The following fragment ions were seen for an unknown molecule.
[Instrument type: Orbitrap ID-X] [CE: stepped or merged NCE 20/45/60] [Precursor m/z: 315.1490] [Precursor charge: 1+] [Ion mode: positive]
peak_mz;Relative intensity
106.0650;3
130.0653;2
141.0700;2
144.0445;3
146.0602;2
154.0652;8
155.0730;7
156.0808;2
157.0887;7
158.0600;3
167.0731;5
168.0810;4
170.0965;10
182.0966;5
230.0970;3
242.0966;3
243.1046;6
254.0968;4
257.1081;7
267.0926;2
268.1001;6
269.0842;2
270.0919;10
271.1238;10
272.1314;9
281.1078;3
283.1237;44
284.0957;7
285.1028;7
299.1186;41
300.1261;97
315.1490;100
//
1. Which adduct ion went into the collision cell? [M+H]+
2. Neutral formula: C21H18N2O
3. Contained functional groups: lactam; aniline nitrogen; benzene ring
4. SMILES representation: c1(C=C2C(=O)Nc3ccccc32)ccc(N(C)C)c2ccccc12
5. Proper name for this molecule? MAZ51
